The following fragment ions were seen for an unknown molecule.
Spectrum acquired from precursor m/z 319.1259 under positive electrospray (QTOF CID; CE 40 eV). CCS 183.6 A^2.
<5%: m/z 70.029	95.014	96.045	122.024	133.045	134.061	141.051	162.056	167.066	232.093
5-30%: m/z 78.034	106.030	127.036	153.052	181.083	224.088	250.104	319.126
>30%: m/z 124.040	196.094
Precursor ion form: [M+H]+. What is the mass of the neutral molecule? 318.1180. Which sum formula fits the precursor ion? C17H17F2N2O2+. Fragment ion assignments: 224.088 C12H12F2NO+, 196.094 C11H12F2N+, 181.083 C11H11F2+, 153.052 C9H7F2+, 124.040 C6H6NO2+. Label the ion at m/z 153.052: C9H7F2+. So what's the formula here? C17H16F2N2O2. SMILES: O=C(c1ccc(O)nc1)N1CCC(c2ccc(F)c(F)c2)CC1.
